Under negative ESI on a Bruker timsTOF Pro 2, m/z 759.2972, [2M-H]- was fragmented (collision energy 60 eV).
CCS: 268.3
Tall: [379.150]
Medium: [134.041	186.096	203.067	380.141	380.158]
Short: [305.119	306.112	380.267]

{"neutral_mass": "380.1536", "formula": "C22H21FN2O3", "smiles": "COC(=O)C1(c2ccccc2)CCN(C(=O)c2cc3c(F)cccc3[nH]2)CC1"}
